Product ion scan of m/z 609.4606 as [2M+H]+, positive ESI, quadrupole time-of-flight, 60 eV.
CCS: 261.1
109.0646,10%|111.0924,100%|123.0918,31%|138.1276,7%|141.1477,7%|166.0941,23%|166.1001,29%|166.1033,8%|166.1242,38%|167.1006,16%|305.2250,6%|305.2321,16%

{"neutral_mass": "304.2263", "formula": "C17H28N4O", "fragments": "166.1242 C10H16NO+; 166.1001 C8H12N3O+; 123.0918 C7H11N2+; 111.0924 C6H11N2+; 109.0646 C7H9O+", "groups": "urea, pyrrolidine, pyrazole", "smiles": "CCc1nn(C)cc1CNC(=O)N1CC(C)C2CCCCC21", "name": "N-[(3-ethyl-1-methyl-1H-pyrazol-4-yl)methyl]-3-methyl-octahydro-1H-indole-1-carboxamide"}
